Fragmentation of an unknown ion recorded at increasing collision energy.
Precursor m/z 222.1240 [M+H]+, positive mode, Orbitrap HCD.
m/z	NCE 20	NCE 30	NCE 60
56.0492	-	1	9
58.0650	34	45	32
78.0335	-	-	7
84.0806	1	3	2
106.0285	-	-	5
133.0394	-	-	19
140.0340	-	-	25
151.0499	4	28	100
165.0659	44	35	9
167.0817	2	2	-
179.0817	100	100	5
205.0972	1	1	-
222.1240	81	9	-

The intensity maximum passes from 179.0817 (C9H11N2O2+) at low energy to 151.0499 (C7H7N2O2+) at high energy.
1. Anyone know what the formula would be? C11H15N3O2
2. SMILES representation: O=C(O)c1ccc(N2CCCNCC2)nc1
